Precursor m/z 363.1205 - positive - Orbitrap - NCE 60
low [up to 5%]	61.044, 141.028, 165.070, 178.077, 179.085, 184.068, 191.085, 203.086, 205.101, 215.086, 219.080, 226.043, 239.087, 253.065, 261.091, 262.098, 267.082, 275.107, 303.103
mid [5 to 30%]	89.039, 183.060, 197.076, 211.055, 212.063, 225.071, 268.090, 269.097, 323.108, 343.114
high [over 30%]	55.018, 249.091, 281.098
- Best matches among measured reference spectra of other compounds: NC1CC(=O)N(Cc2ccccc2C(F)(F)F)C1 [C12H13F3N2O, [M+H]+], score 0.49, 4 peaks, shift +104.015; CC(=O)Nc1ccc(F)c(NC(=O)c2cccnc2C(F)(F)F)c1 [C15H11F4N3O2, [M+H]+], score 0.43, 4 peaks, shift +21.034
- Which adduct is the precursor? [M+H]+
- Monoisotopic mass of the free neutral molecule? 362.1130
- Elemental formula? C20H17F3O3
- Detected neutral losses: FH (hydrogen fluoride) to 343.114
- Can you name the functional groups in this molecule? ketone; benzene ring; trifluoromethyl
- Can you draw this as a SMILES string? c1ccc(C2C3=C(CCCC3=O)OC3=C2C(=O)CCC3)c(C(F)(F)F)c1
